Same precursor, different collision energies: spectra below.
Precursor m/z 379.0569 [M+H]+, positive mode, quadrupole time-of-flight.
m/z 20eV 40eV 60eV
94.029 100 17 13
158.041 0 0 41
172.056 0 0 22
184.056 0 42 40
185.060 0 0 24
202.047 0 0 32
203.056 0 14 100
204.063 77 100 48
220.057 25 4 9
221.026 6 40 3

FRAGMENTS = 204.063 C12H8F2N+, 202.047 C12H6F2N+, 94.029 C5H4NO+
FORMULA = C17H12F2N2O4S
SMILES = O=C(O)c1cc(S(=O)(=O)Nc2ccc(F)cc2-c2ccc(F)cc2)c[nH]1
